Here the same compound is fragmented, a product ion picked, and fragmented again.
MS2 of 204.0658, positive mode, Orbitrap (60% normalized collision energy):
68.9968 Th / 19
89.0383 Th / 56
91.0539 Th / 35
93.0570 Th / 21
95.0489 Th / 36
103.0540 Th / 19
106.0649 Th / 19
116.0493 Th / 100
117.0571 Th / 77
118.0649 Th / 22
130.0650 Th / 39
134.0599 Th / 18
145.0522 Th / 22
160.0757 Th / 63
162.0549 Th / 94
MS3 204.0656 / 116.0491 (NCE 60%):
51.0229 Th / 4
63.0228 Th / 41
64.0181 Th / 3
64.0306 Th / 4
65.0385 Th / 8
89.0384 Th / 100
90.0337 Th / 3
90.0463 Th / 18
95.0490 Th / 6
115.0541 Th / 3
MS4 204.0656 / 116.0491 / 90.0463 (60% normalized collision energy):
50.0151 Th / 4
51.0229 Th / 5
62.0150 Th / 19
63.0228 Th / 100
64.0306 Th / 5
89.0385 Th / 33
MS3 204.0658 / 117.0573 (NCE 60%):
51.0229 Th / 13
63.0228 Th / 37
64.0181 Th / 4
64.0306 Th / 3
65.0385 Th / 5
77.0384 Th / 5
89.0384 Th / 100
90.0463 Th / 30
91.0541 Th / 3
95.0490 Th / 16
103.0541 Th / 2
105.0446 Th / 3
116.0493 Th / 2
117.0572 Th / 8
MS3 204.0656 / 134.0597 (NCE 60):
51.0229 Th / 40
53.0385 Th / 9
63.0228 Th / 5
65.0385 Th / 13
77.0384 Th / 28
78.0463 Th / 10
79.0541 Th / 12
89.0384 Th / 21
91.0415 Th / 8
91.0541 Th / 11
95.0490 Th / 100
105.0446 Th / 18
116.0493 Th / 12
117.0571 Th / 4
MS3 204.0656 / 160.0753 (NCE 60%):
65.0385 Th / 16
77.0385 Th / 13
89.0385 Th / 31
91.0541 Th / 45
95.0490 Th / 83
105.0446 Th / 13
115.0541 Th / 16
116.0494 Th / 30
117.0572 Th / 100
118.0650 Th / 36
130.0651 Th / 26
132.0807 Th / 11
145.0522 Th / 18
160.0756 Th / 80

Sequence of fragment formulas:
C11H10NO3+, minus C3H4O3 gives C8H6N+, minus CN gives C7H6+
C11H10NO3+, minus C3H3O3 gives C8H7N+
C11H10NO3+, minus CO2 gives C10H10NO+
The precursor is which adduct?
[M+H]+
What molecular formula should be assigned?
C11H9NO3
Canonical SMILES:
c1cccc2c1c(=O)cc(C(=O)O)n2C
